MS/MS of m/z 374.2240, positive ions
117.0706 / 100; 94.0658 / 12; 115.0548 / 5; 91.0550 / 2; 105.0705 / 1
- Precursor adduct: [M+H]+
- Candidate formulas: C18H29F2N3O3 (-2.6 ppm), C24H27N3O (+3.5 ppm), C11H29F2N9OS (-4.4 ppm), C19H27F4N3 (+7.0 ppm); 45 CHNOPSFCl formulas within 10 ppm
- Formula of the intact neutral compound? C24H27N3O
- Fragment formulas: 117.0706 C9H9+; 115.0548 C9H7+; 94.0658 C6H8N+
- Which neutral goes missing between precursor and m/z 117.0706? C15H19N3O
- What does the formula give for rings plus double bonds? 13
- Please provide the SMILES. Cc1ccc(CN(C(=O)NCc2cccn2C)C2CCc3ccccc32)cc1
- Instrument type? Bruker timsTOF Pro 2
- Energy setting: 40 eV
